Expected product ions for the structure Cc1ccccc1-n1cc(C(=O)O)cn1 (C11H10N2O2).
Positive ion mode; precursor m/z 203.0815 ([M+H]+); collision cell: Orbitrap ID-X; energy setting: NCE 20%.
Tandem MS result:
Product m/z	Rel. Int.
132.0807	4
157.0760	3
159.0915	17
185.0709	8
203.0814	100
